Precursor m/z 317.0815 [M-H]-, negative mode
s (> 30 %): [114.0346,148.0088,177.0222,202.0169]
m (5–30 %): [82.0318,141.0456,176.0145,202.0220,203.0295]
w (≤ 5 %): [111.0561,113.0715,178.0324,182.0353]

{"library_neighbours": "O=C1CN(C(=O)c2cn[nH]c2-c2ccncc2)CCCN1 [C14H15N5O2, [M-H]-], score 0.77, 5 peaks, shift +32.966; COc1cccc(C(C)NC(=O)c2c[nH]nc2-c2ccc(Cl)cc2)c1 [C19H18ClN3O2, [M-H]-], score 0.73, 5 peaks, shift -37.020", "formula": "C15H15ClN4O2", "fragments": "202.0169 C10H5ClN3-, 177.0222 C9H6ClN2-, 141.0456 C9H5N2-, 113.0715 C5H9N2O-", "rdbe": "10", "smiles": "O=C1CCC(CNC(=O)c2c[nH]nc2-c2cccc(Cl)c2)N1", "instrument": "Bruker timsTOF Pro 2", "collision_energy": "60 eV", "ccs": "178.0"}
